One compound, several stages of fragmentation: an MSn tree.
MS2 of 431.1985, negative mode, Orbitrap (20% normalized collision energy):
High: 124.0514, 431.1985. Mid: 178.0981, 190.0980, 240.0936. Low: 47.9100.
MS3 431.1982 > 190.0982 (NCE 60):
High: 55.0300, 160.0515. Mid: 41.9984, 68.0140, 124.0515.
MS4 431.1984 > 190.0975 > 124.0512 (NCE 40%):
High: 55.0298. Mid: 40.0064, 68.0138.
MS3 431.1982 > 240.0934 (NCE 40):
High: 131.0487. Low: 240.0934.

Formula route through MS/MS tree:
C24H24FN6O- -(C14H12FN3)-> C10H12N3O-
C24H24FN6O- -(C10H13N3O)-> C14H11FN3-
What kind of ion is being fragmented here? [M-H]-. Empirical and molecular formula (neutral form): C24H25FN6O. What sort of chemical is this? Organoheterocyclic compounds > Benzimidazoles. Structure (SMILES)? n1ccc(=O)[nH]c1N(C)C1CCN(c2nc3ccccc3n2Cc2ccc(F)cc2)CC1. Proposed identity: Mizolastine.
